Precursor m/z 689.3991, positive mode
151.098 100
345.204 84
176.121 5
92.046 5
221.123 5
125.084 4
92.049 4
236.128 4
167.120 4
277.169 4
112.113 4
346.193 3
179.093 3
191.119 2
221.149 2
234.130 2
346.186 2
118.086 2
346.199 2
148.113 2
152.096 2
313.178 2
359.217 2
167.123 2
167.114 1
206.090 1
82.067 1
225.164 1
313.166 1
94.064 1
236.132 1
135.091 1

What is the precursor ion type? [2M+H]+
Exact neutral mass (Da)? 344.1961
Which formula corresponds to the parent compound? C17H24N6O2
Which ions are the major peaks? 345.204 C17H25N6O2+; 179.093 C8H11N4O+; 151.098 C7H11N4+; 125.084 C5H9N4+; 92.049 C6H6N+
Resolved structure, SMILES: COCCN(Cc1cccnc1)C(=O)C1Cn2c(C)nnc2CN1C
Instrument: Bruker timsTOF Pro 2
Energy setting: 60 eV
Collision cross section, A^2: 259.8
